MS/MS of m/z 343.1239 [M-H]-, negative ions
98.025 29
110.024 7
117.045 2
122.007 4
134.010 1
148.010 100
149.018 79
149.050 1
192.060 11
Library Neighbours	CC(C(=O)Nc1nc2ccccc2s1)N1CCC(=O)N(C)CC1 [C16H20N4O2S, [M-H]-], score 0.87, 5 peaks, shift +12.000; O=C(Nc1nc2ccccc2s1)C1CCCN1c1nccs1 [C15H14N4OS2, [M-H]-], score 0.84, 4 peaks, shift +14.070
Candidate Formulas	C15H14F2N8 (+0.7 ppm), C17H20N4O2S (+1.4 ppm), C9H25ClN8S2 (-5.9 ppm), C13H24Cl2F2N4 (-10.0 ppm); 73 CHNOPSFCl formulas within 10 ppm
Formula	C17H20N4O2S
Smiles	N1(C2CC2)CC(C(=O)NCCNc2nc3ccccc3s2)CC1=O
Instrument	Bruker timsTOF Pro 2
Collision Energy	60 eV
Ccs	177.8
